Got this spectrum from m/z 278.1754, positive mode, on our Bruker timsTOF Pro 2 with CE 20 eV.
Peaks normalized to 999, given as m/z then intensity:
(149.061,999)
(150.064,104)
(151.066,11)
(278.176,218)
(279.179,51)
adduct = [M+H]+
candidate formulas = C16H23NO3 (+1.2 ppm), C9H23N7OS (-1.3 ppm), C11H24ClN5O (+4.3 ppm), C10H24N5O2P (+4.9 ppm), C14H20FN5 (-7.8 ppm); 8 CHNOPSFCl formulas within 10 ppm
formula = C16H23NO3
smiles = CCOC1CCCN(Cc2ccc3c(c2)OCCO3)C1
